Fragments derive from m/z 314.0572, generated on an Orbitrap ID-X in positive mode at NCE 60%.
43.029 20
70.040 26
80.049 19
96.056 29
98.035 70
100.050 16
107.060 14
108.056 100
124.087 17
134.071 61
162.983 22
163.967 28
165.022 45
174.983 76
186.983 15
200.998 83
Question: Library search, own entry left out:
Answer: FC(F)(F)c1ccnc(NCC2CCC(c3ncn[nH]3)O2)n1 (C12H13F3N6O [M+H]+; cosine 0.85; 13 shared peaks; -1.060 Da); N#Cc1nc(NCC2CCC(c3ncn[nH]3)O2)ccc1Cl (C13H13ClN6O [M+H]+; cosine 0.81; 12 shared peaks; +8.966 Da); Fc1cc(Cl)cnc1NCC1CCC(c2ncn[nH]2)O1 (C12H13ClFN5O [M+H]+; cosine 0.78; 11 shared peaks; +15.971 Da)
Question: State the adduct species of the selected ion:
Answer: [M+H]+
Question: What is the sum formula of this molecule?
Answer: C12H13Cl2N5O
Question: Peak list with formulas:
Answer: 200.998 C8H7Cl2N2+; 174.983 C6H5Cl2N2+; 165.022 C8H6ClN2+; 134.071 C7H8N3+; 108.056 C5H6N3+; 98.035 C3H4N3O+; 96.056 C4H6N3+; 70.040 C2H4N3+
Question: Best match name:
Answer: 3,5-dichloro-N-{[(2R,5S)-5-(1H-1,2,4-triazol-5-yl)oxolan-2-yl]methyl}pyridin-2-amine
Question: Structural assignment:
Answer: Clc1cnc(NCC2CCC(c3ncn[nH]3)O2)c(Cl)c1
